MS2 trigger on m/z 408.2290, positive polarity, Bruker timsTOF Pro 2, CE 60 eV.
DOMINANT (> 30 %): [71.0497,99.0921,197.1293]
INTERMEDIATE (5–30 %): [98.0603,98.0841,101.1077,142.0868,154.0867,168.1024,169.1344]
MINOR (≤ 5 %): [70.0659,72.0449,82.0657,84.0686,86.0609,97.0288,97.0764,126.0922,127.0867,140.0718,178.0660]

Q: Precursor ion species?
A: [M+H]+
Q: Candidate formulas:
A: C16H31ClFN7O2 (+1.3 ppm), C21H36ClF2NS (-1.9 ppm), C24H29N3O3 (+2.0 ppm), C15H34N7O2PS (-3.7 ppm), C13H31F2N5O7 (+6.3 ppm); 63 CHNOPSFCl formulas within 10 ppm
Q: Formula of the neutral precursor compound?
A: C24H29N3O3
Q: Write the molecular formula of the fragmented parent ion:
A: C24H30N3O3+
Q: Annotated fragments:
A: 197.1293 C10H17N2O2+; 169.1344 C9H17N2O+; 154.0867 C8H12NO2+; 142.0868 C7H12NO2+; 101.1077 C5H13N2+; 99.0921 C5H11N2+; 98.0841 C5H10N2+; 71.0497 C4H7O+
Q: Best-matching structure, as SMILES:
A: O=C(CCN1CCN(C(=O)C2CCCO2)CC1)Nc1ccccc1-c1ccccc1
